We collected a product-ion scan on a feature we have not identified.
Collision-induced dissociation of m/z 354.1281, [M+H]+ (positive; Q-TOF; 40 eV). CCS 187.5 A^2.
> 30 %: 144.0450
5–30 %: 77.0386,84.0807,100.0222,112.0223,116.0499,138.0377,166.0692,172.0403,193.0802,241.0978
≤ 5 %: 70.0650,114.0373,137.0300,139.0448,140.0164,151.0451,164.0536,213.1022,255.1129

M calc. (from [M+H]+): 354.1281 - 1.0073 = 353.1208 Da
We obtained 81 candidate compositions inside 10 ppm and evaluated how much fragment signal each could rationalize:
C16H20FN3O3S -0.3 ppm, 100%
C12H19N9S2 +1.0 ppm, 100%
C19H19N3O2S +2.9 ppm, 100%
Tie-break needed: C19H19N3O2S = C12H19N9S2 on fragment coverage. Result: C19H19N3O2S (+2.9 ppm, RDBE 12).
Taking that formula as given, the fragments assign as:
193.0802 C10H13N2S+, loss of C9H7NO2
172.0403 C10H6NO2+, loss of C9H14N2S
166.0692 C9H12NS+, loss of C10H8N2O2
144.0450 C9H6NO+, loss of C10H14N2OS
138.0377 C7H8NS+, loss of C12H12N2O2
116.0499 C8H6N+, loss of C11H14N2O2S
112.0223 C5H6NS+, loss of C14H14N2O2
100.0222 C4H6NS+, loss of C15H14N2O2
77.0386 C6H5+, loss of C13H15N3O2S; phenyl
For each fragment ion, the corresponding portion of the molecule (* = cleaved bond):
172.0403 *C(=O)c1cc(-c2ccccc2)no1
166.0692 *CCCCC(*)c1nc(C)cs1
144.0450 *c1cc(-c2ccccc2)no1
138.0377 *CCC(*)c1nc(C)cs1
Hit: 2-(4-methyl-1,3-thiazol-2-yl)-1-(3-phenyl-1,2-oxazole-5-carbonyl)piperidine, C19H19N3O2S, Cc1csc(C2CCCCN2C(=O)c2cc(-c3ccccc3)no2)n1
